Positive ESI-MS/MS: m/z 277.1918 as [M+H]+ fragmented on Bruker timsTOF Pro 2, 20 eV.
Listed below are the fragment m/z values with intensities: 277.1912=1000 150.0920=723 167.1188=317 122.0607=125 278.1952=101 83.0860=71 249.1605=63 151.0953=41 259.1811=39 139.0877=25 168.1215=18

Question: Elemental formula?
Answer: C16H24N2O2
Question: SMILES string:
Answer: C=C(C)CC(C)C(=O)NCCc1cccc(OCC)n1
